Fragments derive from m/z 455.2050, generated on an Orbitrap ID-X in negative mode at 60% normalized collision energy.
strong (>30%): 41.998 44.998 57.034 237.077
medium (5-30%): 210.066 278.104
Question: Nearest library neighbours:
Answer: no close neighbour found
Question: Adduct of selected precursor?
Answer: [M+HCOO]-
Question: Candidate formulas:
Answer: C12H28FN10O3P (+0.1 ppm), C23H29F3O3 (-0.2 ppm), C21H26N6O3 (+0.4 ppm), C21H29ClF2N4 (+4.7 ppm); 44 CHNOPSFCl formulas within 5 ppm
Question: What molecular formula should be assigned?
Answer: C21H26N6O3
Question: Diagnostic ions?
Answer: 41.998 = cyanate
Question: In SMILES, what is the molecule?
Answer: c1cc(C(N)=O)ccc1-c1cnc2ccc(NCCN(C)C(=O)OC(C)(C)C)nn12
